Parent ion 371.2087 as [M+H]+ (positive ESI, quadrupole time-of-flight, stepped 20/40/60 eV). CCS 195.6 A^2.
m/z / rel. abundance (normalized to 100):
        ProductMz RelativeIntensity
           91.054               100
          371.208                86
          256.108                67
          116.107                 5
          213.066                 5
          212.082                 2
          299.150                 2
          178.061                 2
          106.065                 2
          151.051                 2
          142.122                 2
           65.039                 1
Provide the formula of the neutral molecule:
C20H26N4O3
What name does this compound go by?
1-benzyl-N-[2-(2,2-dimethylmorpholin-4-yl)ethyl]-6-oxo-1,6-dihydropyridazine-3-carboxamide
Structural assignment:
CC1(C)CN(CCNC(=O)c2ccc(=O)n(Cc3ccccc3)n2)CCO1
